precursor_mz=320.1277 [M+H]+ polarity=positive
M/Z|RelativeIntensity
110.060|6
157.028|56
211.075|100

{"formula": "C15H18ClN5O", "fragments": "211.075 C9H12ClN4+, 157.028 C5H6ClN4+, 110.060 C6H8NO+", "name": "5-chloro-6-{4-[(3-methylpyridin-4-yl)oxy]piperidin-1-yl}pyrimidin-4-amine", "smiles": "Cc1cnccc1OC1CCN(c2ncnc(N)c2Cl)CC1", "instrument": "Bruker timsTOF Pro 2", "collision_energy": "20 eV", "ccs": "179.7"}
